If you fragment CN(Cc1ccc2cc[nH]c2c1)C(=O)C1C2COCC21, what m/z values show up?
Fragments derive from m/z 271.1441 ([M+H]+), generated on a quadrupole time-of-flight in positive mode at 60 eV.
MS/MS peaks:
mass|Int.
77.040|20
102.047|3
103.055|28
128.051|5
130.066|100
CCS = 165.1
